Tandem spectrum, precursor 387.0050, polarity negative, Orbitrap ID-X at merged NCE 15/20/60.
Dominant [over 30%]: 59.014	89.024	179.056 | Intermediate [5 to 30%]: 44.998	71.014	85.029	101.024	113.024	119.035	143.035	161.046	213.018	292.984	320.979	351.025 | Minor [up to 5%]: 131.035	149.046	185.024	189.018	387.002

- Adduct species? [M+Cl]-
- Predicted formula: C16H13ClO7
- Likely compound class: Phenylpropanoids and polyketides > Isocoumarins and derivatives
- Report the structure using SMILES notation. COC1=C(Cl)C(C)(O)c2c(oc(=O)c3c(O)cc(OC)cc23)C1=O
- Any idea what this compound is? (1R)-2-chloro-1,7-dihydroxy-3,9-dimethoxy-1-methylbenzo[c]chromene-4,6-dione
- Occurs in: Rhizopycnis vagum
